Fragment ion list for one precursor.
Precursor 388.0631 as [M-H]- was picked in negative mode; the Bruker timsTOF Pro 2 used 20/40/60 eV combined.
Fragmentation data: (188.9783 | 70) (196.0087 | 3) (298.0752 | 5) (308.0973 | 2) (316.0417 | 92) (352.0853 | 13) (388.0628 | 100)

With [M-H]- as the ion type, we get M = 388.0631 + 1.0073 = 389.0704.
173 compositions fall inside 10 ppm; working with C16H20ClNO6S (+1.0 ppm; RDBE 7).
Peak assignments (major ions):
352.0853 C16H18NO6S-, loss of hydrogen chloride (ClH)
316.0417 C13H15ClNO4S-, loss of C3H4O2
298.0752 C13H16NO5S-, loss of C3H3ClO
188.9783 C7H6ClO2S-, loss of C9H13NO4
Pieces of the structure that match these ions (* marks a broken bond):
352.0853 *c1ccc(S(C)(=O)=O)cc1C(=O)N(CCC(=O)O)C1CCOCC1
316.0417 *N(C(=O)c1cc(S(C)(=O)=O)ccc1Cl)C1CCOCC1
188.9783 *c1cc(S(C)(=O)=O)ccc1Cl
Verdict: CS(=O)(=O)c1ccc(Cl)c(C(=O)N(CCC(=O)O)C2CCOCC2)c1 (formula C16H20ClNO6S).
